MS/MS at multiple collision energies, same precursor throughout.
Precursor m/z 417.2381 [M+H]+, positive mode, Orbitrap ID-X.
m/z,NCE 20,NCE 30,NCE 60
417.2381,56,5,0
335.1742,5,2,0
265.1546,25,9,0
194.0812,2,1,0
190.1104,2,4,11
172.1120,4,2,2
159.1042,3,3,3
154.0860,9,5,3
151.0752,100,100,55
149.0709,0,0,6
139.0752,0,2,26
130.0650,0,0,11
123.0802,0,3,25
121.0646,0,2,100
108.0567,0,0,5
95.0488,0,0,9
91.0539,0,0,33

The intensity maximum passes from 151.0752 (C9H11O2+) at low energy to 121.0646 (C8H9O+) at high energy.
Annotate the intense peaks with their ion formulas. 265.1546 C14H21N2O3+, 190.1104 C11H14N2O+, 151.0752 C9H11O2+, 139.0752 C8H11O2+, 130.0650 C9H8N+, 123.0802 C8H11O+, 121.0646 C8H9O+, 91.0539 C7H7+. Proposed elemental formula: C23H32N2O5. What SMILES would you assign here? COc1ccc(OC)c(COCC(O)CN2CCN(c3ccccc3OC)CC2)c1.
